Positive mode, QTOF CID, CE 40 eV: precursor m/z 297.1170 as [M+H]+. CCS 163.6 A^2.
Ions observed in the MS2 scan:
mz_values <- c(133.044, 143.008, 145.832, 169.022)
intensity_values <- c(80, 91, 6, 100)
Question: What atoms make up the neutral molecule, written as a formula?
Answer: C15H18ClFN2O
Question: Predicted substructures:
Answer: amide; primary amine; benzene ring; pyrrolidine; aryl fluoride; aryl chloride
Question: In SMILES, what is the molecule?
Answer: NCC1CCCN1C(=O)C1CC1c1c(F)cccc1Cl
Question: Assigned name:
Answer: 1-{1-[2-(2-chloro-6-fluorophenyl)cyclopropanecarbonyl]pyrrolidin-2-yl}methanamine
